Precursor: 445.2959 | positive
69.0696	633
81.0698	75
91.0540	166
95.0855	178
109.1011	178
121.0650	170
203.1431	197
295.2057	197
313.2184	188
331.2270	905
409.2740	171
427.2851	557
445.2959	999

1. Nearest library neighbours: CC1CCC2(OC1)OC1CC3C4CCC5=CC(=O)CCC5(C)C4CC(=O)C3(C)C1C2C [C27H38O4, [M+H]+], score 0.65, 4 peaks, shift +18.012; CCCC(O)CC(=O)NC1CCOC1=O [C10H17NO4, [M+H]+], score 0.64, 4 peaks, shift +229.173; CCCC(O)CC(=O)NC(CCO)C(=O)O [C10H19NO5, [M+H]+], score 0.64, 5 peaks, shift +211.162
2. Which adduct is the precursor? [M+H]+
3. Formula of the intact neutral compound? C27H40O5
4. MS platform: Orbitrap ID-X, MSn scans merged into one pseudo-MS2
5. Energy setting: NCE 20/30/40/60 merged
